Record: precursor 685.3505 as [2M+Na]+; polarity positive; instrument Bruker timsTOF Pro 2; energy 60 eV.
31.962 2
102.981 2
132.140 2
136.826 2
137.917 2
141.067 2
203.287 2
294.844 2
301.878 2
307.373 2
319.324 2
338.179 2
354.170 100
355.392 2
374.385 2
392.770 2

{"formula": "C17H22FN5O", "smiles": "CCN1CCC(N(C)C(=O)c2cn(-c3ccc(F)cc3)nn2)CC1"}
